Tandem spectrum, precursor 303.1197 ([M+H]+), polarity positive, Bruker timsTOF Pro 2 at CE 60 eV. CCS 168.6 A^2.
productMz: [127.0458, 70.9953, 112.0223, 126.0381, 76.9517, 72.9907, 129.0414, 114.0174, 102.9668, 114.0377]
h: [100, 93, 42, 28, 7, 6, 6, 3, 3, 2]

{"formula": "C13H22N2O2S2", "smiles": "CCc1nc(CS(=O)C(C)C(=O)NCC(C)C)cs1", "name": "2-[(2-ethyl-1,3-thiazol-4-yl)methanesulfinyl]-N-(2-methylpropyl)propanamide"}
